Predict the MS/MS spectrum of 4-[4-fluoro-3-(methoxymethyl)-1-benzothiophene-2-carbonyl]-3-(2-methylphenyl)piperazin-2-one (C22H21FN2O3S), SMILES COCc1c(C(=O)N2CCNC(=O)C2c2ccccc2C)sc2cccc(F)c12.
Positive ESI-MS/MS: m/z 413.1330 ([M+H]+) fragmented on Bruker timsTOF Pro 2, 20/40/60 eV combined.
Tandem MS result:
STRONG: 86.0975; 91.0540 [C7H7+]; 148.0845; 283.0611 | MEDIUM: 156.1514
